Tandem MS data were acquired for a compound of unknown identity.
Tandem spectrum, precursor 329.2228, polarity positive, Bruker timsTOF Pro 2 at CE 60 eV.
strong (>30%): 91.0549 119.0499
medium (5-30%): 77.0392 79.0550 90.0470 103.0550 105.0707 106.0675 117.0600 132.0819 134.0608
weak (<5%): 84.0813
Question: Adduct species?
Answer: [M+H]+
Question: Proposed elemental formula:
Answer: C20H28N2O2
Question: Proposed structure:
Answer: O=C(NC1COCC1C1CC1)c1cccc(CN2CCCCC2)c1
Question: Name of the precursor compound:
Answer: N-(4-cyclopropyloxolan-3-yl)-3-[(piperidin-1-yl)methyl]benzamide
